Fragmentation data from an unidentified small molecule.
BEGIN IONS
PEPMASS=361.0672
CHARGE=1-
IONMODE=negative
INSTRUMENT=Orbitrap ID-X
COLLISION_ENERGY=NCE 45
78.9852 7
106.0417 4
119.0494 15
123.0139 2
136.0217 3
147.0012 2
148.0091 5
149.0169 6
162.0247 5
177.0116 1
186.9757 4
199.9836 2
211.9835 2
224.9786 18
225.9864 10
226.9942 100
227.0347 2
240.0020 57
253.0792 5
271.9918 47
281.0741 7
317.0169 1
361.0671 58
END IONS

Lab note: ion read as [M-H]-, so M = 361.0672 + 1.0073 = 362.0745 Da.
Candidate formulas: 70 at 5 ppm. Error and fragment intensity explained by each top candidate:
C17H13ClF2N4O -0.3 ppm, 75%
C10H15FN8O2S2 +0.4 ppm, 82%
C11H19N6O2PS2 -1.0 ppm, 82%
C12H19ClN6OS2 -1.5 ppm, 77%
C17H18N2O3S2 -3.9 ppm, 84%
Fragment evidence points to C17H18N2O3S2; deviation -3.9 ppm, 10 rings plus double bonds.
My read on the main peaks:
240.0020 C9H8N2O2S2-, loss of C8H9O
226.9942 C8H7N2O2S2-, loss of C9H10O
225.9864 C8H6N2O2S2-, loss of C9H11O
224.9786 C8H5N2O2S2-, loss of C9H12O
119.0494 C8H7O-, loss of C9H10N2O2S2
Which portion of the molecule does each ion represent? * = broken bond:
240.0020 *CNc1nc2c(S(C)(=O)=O)cccc2s1
226.9942 *Nc1nc2c(S(C)(=O)=O)cccc2s1
225.9864 *Nc1nc2c(S(C)(=O)=O)cccc2s1
224.9786 *Nc1nc2c(S(C)(=O)=O)cccc2s1
Answer: 4-methanesulfonyl-N-[2-(4-methoxyphenyl)ethyl]-1,3-benzothiazol-2-amine; C17H18N2O3S2; COc1ccc(CCNc2nc3c(S(C)(=O)=O)cccc3s2)cc1
